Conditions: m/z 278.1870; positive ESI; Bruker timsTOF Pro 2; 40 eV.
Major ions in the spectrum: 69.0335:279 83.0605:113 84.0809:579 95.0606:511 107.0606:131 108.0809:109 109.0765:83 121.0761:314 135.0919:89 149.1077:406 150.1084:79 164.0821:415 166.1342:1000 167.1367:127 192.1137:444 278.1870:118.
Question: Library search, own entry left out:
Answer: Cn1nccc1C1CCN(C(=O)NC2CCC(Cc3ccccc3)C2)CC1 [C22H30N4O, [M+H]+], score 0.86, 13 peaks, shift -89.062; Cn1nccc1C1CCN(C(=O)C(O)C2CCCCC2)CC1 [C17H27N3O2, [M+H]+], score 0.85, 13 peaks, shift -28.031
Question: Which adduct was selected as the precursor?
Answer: [M+H]+
Question: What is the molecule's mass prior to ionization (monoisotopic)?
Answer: 277.1790
Question: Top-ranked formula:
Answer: C15H23N3O2
Question: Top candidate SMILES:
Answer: Cn1nccc1C1CCN(C(=O)CC2CCOC2)CC1
